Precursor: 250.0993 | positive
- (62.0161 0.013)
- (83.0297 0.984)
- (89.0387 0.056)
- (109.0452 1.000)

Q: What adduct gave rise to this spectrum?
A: [M+H]+
Q: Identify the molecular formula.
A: C12H12FN3O2
Q: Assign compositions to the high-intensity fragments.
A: 109.0452 C7H6F+; 89.0387 C7H5+
Q: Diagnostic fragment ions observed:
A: 109.0452 = fluorobenzyl
Q: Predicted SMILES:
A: c1(C(=O)NCc2noc(C)n2)cc(F)ccc1C
Q: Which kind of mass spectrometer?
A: Bruker timsTOF Pro 2
Q: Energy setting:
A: 60 eV
Q: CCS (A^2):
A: 222.1
